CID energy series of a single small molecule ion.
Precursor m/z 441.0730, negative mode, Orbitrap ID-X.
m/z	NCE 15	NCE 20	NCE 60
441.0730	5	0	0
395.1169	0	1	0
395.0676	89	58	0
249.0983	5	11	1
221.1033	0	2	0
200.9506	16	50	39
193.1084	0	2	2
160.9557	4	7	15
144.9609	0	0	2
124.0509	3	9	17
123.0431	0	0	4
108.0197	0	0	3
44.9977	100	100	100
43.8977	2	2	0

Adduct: [M+HCOO]-
Formula: C17H18Cl2N4O3
Smiles: CC(=O)Nc1cnn(C2CCN(C(=O)COc3ccc(Cl)cc3Cl)C2)c1
